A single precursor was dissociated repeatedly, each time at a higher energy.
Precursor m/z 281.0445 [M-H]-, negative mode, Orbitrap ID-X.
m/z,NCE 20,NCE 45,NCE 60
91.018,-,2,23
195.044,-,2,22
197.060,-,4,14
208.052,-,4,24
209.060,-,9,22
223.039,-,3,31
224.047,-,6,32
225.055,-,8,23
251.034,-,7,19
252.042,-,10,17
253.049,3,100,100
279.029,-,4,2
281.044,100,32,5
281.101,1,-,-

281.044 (C16H9O5-) rules the low-energy spectrum, and 253.049 (C15H9O4-) rules the high-energy one.
Q: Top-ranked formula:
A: C16H10O5
Q: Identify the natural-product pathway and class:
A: Shikimates and Phenylpropanoids / Isoflavonoids / Isoflavones
Q: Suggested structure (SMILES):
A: c1cc2c(cc1-c1coc3cc(O)ccc3c1=O)OCO2
Q: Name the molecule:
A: Pseudobaptigenin
